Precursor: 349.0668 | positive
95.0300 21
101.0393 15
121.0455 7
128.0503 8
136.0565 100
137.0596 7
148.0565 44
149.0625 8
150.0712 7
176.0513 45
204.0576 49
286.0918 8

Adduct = [M+H]+
Candidate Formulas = C16H11ClF2N4O (+1.7 ppm), C12H19ClF2O5S (-4.2 ppm), C10H22Cl2N4OS2 (-4.8 ppm), C13H9FN6O5 (-6.7 ppm); 130 CHNOPSFCl formulas within 10 ppm
Formula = C16H11ClF2N4O
Groups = amide, benzene ring, aryl fluoride, aryl chloride
Smiles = Cc1c(C(=O)Nc2ccc(F)cc2Cl)nnn1-c1ccc(F)cc1
Instrument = Bruker timsTOF Pro 2
Collision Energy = 20/40/60 eV combined
Ccs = 177.9
